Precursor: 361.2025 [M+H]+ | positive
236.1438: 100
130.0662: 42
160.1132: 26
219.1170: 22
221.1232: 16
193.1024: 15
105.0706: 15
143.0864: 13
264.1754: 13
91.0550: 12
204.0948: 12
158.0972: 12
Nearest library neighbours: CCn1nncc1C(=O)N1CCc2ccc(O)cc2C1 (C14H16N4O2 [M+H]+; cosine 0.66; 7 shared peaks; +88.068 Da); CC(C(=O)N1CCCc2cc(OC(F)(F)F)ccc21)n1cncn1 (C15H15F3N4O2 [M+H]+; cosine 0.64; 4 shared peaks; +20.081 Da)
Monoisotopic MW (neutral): 360.1950
Identify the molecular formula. C22H24N4O
Major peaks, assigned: 236.1438 C17H18N+; 221.1232 C16H15N+; 219.1170 C17H15+; 160.1132 C11H14N+; 130.0662 C9H8N+
Which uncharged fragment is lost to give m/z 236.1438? C5H7N3O
Double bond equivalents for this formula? 13
What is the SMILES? CC1C(c2ccccc2)c2ccccc2CCN1C(=O)C(C)n1cncn1
MS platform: Bruker timsTOF Pro 2
Which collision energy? 40 eV
Collision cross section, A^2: 185.4
